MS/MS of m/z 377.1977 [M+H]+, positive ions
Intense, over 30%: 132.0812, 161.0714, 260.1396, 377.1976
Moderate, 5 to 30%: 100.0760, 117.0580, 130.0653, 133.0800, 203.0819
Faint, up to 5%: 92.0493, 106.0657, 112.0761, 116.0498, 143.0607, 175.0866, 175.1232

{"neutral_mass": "376.1899", "formula": "C22H24N4O2", "fragments": "260.1396 C14H18N3O2+; 161.0714 C9H9N2O+; 132.0812 C9H10N+", "smiles": "Cc1[nH]c(=O)c(C#N)c(C)c1CCC(=O)NCCCn1ccc2ccccc21", "instrument": "Bruker timsTOF Pro 2", "collision_energy": "20/40/60 eV combined", "ccs": "183.1"}
